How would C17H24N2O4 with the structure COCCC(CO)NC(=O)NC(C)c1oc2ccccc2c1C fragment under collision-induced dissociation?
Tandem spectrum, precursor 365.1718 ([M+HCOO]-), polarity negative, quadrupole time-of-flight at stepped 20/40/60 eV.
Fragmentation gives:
174.0920,100 "C11H12NO-";133.0654,94 "C9H9O-";319.1663,45 "C17H23N2O4-";200.0712,14 "C12H10NO2-";199.1090,3
